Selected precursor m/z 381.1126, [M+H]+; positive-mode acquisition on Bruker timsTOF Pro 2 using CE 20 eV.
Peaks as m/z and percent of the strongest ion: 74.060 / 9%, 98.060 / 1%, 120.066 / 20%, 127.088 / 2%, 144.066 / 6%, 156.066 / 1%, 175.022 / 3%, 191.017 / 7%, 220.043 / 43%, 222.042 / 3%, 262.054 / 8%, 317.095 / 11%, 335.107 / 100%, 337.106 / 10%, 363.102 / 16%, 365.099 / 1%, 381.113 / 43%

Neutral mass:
380.1042
What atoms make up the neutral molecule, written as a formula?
C17H20N2O6S
Main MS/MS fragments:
363.102 C17H19N2O5S+; 335.107 C16H19N2O4S+; 317.095 C16H17N2O3S+; 262.054 C13H12NO3S+; 220.043 C11H10NO2S+; 191.017 C10H7O2S+; 120.066 C4H10NO3+; 74.060 C3H8NO+
Tentative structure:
CC(O)(CNC(=O)CCNS(=O)(=O)c1ccc2ccccc2c1)C(=O)O
So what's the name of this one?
2-hydroxy-2-methyl-3-[3-(naphthalene-2-sulfonamido)propanamido]propanoic acid
